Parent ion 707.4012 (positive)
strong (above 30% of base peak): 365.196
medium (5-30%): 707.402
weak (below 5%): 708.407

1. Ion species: [2M+Na]+
2. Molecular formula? C19H26N4O2
3. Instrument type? Bruker timsTOF Pro 2
4. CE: stepped 20/40/60 eV
5. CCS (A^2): 264.2
